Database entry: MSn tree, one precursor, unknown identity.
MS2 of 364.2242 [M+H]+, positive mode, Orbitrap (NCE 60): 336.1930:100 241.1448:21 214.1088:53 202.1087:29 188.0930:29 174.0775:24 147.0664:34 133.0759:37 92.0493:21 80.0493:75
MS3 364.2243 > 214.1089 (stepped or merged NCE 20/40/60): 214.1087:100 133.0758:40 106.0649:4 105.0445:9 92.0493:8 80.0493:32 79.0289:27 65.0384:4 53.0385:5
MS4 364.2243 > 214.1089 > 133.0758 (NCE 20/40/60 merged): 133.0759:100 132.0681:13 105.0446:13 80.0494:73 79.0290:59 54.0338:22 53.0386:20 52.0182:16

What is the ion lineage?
C20H26N7+ -(C9H14N2)-> C11H12N5+ -(C3H3N3)-> C8H9N2+
Q: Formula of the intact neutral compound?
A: C20H25N7
Q: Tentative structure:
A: C1CC(c2nnc3ccc(N4CCCN(Cc5ccncc5)CC4)nn23)C1
